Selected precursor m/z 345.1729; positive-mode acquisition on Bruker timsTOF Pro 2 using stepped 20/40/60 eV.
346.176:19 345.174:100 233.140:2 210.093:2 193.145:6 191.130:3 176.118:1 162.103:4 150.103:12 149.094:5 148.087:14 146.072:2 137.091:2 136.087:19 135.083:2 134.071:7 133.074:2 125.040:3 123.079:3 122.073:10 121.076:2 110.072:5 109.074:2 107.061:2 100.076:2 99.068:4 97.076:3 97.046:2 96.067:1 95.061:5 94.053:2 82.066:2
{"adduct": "[M+H]+", "neutral_mass": "344.1649", "formula": "C18H21FN4O2", "smiles": "Cc1ccc(N2CCCN(C(=O)COc3ccccc3F)CC2)nn1"}
